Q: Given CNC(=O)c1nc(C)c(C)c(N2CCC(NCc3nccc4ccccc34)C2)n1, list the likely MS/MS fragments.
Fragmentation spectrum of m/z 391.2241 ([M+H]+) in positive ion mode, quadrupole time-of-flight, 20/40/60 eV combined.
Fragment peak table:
Peak m/z	abundance
115.055	57
142.066	99
156.081	36
157.077	32
174.103	65
175.100	30
182.097	30
183.094	57
193.109	33
205.109	24
211.123	47
215.129	42
233.141	184
243.125	52
262.168	30
391.225	1000
